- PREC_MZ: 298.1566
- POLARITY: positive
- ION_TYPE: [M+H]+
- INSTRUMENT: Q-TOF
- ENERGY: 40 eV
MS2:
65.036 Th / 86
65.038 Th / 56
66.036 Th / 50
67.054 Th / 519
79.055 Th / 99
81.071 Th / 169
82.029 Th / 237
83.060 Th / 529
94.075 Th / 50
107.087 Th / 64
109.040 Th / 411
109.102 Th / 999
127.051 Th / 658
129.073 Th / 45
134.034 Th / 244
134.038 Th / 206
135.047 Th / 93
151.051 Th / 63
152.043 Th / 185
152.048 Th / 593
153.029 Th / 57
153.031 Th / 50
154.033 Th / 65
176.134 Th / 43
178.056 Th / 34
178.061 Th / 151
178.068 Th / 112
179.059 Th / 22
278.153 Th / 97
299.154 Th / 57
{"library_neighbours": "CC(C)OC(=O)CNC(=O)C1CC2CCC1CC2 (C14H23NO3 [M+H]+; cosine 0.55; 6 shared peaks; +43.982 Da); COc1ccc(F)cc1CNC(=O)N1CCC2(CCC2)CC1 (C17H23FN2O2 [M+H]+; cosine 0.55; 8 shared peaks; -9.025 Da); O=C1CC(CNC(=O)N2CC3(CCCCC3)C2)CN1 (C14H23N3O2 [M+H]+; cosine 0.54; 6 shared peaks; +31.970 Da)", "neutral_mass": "297.1489", "candidate_formulas": "C15H24NO3P (-0.2 ppm), C14H20FN3O3 (+1.5 ppm), C22H19N (-8.2 ppm), C11H24FN3O3S (-9.8 ppm); 22 CHNOPSFCl formulas within 10 ppm", "formula": "C14H20FN3O3", "fragments": "278.153 C14H20N3O3+, 178.061 C8H8N3O2+, 134.034 C6H4N3O+, 109.102 C8H13+, 109.040 C5H5N2O+, 83.060 C4H7N2+, 81.071 C6H9+, 67.054 C5H7+", "smiles": "CC(NC(=O)c1c(C(=O)O)cnn1C)C1CCC(F)CC1"}
